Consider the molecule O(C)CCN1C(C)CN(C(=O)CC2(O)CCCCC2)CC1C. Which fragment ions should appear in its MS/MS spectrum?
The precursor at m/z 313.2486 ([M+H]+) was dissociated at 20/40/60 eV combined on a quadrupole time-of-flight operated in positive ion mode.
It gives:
67.055 5 C5H7+
79.055 6 C6H7+
81.070 16 C6H9+
84.081 11 C5H10N+
93.070 3 C7H9+
95.086 24 C7H11+
98.097 16 C6H12N+
99.081 4 C6H11O+
116.108 19 C6H14NO+
123.081 5 C8H11O+
140.108 2 C8H14NO+
141.139 3 C8H17N2+
167.119 4 C9H15N2O+
173.166 20 C9H21N2O+
180.139 3 C11H18NO+
199.145 2 C10H19N2O2+
220.170 36 C14H22NO+
238.181 29 C14H24NO2+
295.239 100 C17H31N2O2+
313.249 56 C17H33N2O3+
